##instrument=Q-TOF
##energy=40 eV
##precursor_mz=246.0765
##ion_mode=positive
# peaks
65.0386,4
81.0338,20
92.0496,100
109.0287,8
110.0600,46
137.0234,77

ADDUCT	[M+H]+
FORMULA	C13H11NO4
GROUPS	ester; phenol; benzene ring; pyridine
SMILES	O=C(OCc1ccccn1)c1ccc(O)cc1O
